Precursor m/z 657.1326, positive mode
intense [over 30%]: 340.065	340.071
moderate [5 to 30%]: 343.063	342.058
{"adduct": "[2M+Na]+", "neutral_mass": "317.0733", "formula": "C13H16FNO5S", "precursor_ion": "C26H32F2N2NaO10S2+", "instrument": "Bruker timsTOF Pro 2", "collision_energy": "40 eV", "ccs": "240.2"}
